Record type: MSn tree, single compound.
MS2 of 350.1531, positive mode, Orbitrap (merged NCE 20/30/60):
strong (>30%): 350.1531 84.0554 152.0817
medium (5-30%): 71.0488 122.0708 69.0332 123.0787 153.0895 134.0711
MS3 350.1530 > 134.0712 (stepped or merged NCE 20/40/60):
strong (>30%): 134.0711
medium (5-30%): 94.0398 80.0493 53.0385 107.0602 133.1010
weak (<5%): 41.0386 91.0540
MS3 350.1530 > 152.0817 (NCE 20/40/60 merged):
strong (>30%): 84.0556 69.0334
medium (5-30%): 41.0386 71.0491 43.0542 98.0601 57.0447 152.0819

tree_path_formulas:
C17H24N3O3S+ -(C10H16O3S)-> C7H8N3+
C17H24N3O3S+ -(C10H14O2S)-> C7H10N3O+
Which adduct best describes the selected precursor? [M+H]+. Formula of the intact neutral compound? C17H23N3O3S. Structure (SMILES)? Cc1cc(C)c(C)c(S(=O)(=O)Nc2cnn(C3CCOC3)c2)c1C.
